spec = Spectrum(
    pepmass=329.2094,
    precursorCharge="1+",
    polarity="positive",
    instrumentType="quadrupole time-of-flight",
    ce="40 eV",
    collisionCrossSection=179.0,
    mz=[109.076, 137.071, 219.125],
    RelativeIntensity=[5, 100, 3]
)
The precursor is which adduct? [M+H]+. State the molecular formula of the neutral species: C17H24N6O. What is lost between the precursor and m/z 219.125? C6H10N2. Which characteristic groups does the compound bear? amide; piperidine; pyrazole. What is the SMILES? CCc1nn(C)cc1C(=O)N1CCCC(c2n[nH]c(C3CC3)n2)C1.
